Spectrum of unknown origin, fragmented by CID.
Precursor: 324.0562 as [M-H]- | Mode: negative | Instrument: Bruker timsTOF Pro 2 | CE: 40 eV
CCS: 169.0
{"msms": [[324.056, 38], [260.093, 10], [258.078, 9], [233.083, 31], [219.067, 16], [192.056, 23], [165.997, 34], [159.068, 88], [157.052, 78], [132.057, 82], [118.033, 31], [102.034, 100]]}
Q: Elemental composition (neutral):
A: C15H11N5O2S
Q: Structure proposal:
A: N#Cc1cccc(S(=O)(=O)Nc2cccnc2-n2cccn2)c1
